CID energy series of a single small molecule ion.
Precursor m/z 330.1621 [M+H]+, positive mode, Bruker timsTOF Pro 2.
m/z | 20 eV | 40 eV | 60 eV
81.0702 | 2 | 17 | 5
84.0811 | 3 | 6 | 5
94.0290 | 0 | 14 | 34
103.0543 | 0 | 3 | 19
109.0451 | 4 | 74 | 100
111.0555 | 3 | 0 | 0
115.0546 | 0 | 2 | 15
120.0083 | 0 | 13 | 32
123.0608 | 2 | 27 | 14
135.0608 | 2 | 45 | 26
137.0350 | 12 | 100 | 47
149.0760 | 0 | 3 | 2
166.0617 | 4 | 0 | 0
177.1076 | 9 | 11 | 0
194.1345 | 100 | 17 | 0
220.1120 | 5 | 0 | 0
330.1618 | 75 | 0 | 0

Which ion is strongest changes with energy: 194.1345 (C12H17FN+) at the low end, 109.0451 (C7H6F+) at the high end.
fragments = 194.1345 C12H17FN+, 177.1076 C12H14F+, 137.0350 C6H5N2O2+, 135.0608 C9H8F+, 123.0608 C8H8F+, 120.0083 C6H2NO2+, 115.0546 C9H7+, 109.0451 C7H6F+
formula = C18H20FN3O2
smiles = CC1(Cc2cccc(F)c2)CCCN1C(=O)c1cc(C(N)=O)c[nH]1
name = 5-{2-[(3-fluorophenyl)methyl]-2-methylpyrrolidine-1-carbonyl}-1H-pyrrole-3-carboxamide
